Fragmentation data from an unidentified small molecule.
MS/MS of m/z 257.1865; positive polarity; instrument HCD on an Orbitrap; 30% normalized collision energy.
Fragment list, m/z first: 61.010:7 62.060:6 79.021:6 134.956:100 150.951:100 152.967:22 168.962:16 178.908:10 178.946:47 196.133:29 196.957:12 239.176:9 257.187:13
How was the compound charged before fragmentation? [M+H-H2O]+
Give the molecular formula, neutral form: C13H26N2O4
Assigned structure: O=C(CCCCCCCC(=O)NCCO)NCCO
Name: Adelmidrol
